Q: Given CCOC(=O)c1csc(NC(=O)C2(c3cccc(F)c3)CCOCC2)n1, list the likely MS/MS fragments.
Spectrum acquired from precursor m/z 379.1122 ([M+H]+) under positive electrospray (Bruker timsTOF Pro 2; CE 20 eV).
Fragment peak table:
High (>30%) | 379.1130 [C18H20FN2O4S+] 333.0708 [C16H14FN2O3S+] 179.0871 [C11H12FO+]
Mid (5-30%) | 173.0385 161.0764 [C11H10F+]
Ion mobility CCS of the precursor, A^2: 191.1
